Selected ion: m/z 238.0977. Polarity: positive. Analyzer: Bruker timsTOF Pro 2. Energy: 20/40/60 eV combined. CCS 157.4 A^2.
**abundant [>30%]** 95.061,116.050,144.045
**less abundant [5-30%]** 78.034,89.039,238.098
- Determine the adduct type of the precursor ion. [M+H]+
- Predicted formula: C14H11N3O
- Molecular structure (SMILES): c1ccc(C(=O)Nc2ccncc2)c2[nH]ccc12
